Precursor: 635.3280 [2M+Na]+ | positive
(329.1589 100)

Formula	C15H22N4O3
Instrument	Bruker timsTOF Pro 2
Collision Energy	40 eV
Ccs	264.5
